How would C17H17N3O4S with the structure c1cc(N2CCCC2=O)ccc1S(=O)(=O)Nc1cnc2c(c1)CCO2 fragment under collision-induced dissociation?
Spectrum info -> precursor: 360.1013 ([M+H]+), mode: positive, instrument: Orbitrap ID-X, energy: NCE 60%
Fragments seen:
s (over 30%):
121.0401 136.0636
m (5 to 30%):
80.0496 94.0654 107.0607 108.0685 109.0526 135.0559
w (up to 5%):
81.0575 106.0654 108.0447 161.0843
